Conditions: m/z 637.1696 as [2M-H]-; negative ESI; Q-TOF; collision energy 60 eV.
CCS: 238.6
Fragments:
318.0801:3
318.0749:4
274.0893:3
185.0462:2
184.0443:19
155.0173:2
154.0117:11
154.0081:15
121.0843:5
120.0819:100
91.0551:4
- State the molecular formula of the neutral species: C16H17NO4S
- Can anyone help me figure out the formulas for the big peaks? 318.0801 C16H16NO4S-; 184.0443 C8H10NO2S-; 154.0081 C7H6O2S-; 120.0819 C8H10N-; 91.0551 C7H7-
- SMILES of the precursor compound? CCN(c1ccccc1)S(=O)(=O)c1cc(C(=O)O)ccc1C
